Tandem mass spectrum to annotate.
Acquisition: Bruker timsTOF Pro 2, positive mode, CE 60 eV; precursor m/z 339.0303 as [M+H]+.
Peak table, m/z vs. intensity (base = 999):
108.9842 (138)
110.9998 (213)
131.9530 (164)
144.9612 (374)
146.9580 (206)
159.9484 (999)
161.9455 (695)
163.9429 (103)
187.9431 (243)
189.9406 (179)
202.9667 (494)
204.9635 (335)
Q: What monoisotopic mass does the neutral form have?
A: 338.0225
Q: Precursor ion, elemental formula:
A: C15H13Cl2N2O3+
Q: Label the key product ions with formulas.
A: 202.9667 C8H5Cl2O2+, 187.9431 C7H2Cl2O2+, 159.9484 C6H2Cl2O+, 144.9612 C6H3Cl2+, 131.9530 C5H2Cl2+, 110.9998 C6H4Cl+, 108.9842 C6H2Cl+
Q: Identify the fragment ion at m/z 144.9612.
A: C6H3Cl2+
Q: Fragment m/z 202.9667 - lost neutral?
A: C7H8N2O
Q: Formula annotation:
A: C15H12Cl2N2O3
Q: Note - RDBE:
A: 10
Q: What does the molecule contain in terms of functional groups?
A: amide; methoxy; benzene ring; aryl chloride
Q: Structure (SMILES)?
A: c1(Cl)cc(C(=O)Nc2cccc(C(N)=O)c2)c(OC)cc1Cl
